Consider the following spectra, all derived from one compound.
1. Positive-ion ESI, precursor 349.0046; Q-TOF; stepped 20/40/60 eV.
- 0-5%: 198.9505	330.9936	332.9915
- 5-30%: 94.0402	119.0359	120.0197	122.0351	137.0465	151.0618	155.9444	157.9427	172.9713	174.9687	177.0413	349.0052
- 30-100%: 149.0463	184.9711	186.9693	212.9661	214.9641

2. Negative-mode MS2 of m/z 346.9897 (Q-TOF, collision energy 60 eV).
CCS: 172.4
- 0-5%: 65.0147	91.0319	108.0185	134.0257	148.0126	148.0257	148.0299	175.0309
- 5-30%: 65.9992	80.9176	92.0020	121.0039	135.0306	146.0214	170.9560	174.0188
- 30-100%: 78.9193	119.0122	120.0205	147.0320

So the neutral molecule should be 347.9973 from 349.0046 as [M+H]+, 347.9970 from 346.9897 as [M-H]-.
{"formula": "C12H9BrN6O2", "fragments": "from the [M-H]- precursor, 170.9560 C5H4BrN2-, 147.0320 C6H3N4O-, 135.0306 C5H3N4O-, 120.0205 C5H2N3O-, 78.9193 Br-", "smiles": "O=C(Cn1[nH]cc2c(=O)ncnc1-2)Nc1ccc(Br)cn1"}
